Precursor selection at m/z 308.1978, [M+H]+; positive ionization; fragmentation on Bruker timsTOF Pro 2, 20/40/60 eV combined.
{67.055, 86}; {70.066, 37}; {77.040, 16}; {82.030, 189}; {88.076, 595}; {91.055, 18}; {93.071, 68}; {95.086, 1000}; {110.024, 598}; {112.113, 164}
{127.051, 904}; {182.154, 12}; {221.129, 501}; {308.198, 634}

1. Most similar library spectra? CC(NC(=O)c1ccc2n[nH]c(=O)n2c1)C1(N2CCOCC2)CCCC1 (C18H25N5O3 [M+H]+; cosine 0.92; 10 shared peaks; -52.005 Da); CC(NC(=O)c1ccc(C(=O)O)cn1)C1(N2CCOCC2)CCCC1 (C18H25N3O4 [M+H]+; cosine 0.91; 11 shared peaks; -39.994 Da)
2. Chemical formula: C16H25N3O3
3. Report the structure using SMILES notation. CC(NC(=O)Cc1ccon1)C1(N2CCOCC2)CCCC1
4. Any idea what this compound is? N-{1-[1-(morpholin-4-yl)cyclopentyl]ethyl}-2-(1,2-oxazol-3-yl)acetamide
